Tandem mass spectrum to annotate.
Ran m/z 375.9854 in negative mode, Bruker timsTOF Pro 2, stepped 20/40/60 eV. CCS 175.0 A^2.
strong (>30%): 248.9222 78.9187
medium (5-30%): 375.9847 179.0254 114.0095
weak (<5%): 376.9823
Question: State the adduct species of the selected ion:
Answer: [M-H]-
Question: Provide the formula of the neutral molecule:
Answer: C13H16BrNO5S
Question: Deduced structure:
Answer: COc1ccc(S(=O)(=O)N2CCCCC2C(=O)O)c(Br)c1
Question: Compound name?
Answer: 1-(2-bromo-4-methoxybenzenesulfonyl)piperidine-2-carboxylic acid
